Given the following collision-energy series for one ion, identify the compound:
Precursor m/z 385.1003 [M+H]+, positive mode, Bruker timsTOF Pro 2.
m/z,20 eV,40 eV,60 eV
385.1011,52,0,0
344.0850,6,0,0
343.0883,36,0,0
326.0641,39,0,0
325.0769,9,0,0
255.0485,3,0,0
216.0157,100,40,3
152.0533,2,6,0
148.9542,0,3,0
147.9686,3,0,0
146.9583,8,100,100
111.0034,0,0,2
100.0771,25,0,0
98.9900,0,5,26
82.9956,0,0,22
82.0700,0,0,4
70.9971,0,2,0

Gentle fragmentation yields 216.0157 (C8H10NO2S2+) as the main ion, while stronger fragmentation makes 146.9583 (C4H3O2S2+) the main ion.
Question: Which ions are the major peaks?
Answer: 343.0883 C13H19N4O3S2+; 326.0641 C13H16N3O3S2+; 216.0157 C8H10NO2S2+; 146.9583 C4H3O2S2+; 100.0771 C5H10NO+; 82.9956 C4H3S+
Question: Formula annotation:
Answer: C15H20N4O4S2
Question: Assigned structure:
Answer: CC(=O)NC(C)(C)c1noc(C2CCCN2S(=O)(=O)c2cccs2)n1
